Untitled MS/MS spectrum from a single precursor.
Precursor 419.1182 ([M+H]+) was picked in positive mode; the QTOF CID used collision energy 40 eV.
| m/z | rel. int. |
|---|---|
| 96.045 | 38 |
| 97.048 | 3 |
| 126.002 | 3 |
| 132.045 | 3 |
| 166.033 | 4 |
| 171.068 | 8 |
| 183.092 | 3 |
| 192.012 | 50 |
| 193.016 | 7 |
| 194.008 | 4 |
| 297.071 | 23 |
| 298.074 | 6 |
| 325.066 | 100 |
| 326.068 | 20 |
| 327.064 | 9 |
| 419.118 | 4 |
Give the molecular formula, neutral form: C22H18N4O3S
What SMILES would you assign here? Cc1nc(-c2cc(C(=O)NCc3ccc(C(=O)Nc4ccncc4)cc3)co2)cs1
